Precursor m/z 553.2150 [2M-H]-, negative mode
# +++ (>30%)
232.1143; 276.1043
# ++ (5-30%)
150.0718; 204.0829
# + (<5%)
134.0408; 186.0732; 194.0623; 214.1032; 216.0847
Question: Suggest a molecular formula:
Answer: C15H16FNO3
Question: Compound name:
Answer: 1-cyclobutanecarbonyl-6-fluoro-1,2,3,4-tetrahydroquinoline-3-carboxylic acid
Question: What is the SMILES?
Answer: O=C(O)C1Cc2cc(F)ccc2N(C(=O)C2CCC2)C1
Question: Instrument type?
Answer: Bruker timsTOF Pro 2
Question: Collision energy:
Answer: 20/40/60 eV combined
Question: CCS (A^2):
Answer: 229.8
